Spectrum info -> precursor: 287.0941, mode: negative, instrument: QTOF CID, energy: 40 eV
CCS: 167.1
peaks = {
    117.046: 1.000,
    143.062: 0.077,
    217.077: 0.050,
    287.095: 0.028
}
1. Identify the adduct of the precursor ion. [M-H]-
2. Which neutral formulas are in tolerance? C17H12N4O (+0.9 ppm), C13H17FO6 (+1.6 ppm), C8H18ClFN4O4 (+4.6 ppm); 36 CHNOPSFCl formulas within 10 ppm
3. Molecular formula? C17H12N4O
4. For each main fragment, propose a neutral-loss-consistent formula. 143.062 C9H7N2-, 117.046 C7H5N2-
5. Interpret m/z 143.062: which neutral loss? C8H4N2O
6. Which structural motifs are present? amide; benzene ring; pyridine; pyrazole
7. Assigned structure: O=C(Nc1ccc2ncccc2c1)c1cccc2cn[nH]c12
8. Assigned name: N-(quinolin-6-yl)-1H-indazole-7-carboxamide
